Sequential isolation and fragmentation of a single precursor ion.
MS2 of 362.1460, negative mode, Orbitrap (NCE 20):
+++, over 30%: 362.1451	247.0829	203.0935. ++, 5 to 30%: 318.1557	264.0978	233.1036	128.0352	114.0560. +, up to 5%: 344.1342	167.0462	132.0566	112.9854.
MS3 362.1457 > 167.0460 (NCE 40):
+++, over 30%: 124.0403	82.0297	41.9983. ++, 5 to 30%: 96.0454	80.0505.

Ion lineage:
C16H20N5O5- -(C9H13N3O2)-> C7H7N2O3-
adduct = [M-H]-
formula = C16H21N5O5
smiles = O=C1CCC(C(=O)NC(Cc2cnc[nH]2)C(=O)N2CCCC2C(=O)O)N1
name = Pglu-his-pro
